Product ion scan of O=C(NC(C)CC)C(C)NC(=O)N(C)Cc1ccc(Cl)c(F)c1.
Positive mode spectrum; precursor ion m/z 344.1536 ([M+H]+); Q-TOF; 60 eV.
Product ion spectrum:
strong (>30%): 143.006 [C7H5ClF+]
medium (5-30%): 107.030 [C7H4F+]
weak (<5%): 108.037 [C7H5F+] 116.991
Ion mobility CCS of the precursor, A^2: 183.0
